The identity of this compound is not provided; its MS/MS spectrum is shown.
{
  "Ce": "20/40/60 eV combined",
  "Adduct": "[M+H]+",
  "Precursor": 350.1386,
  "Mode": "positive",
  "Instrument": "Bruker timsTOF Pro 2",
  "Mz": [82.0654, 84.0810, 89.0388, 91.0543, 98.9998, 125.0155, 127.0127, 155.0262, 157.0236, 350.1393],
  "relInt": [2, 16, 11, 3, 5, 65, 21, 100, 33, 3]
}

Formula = C16H20ClN5O2
Smiles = COc1cc(Cl)ccc1CNC(=O)c1cn(C2CCNCC2)nn1
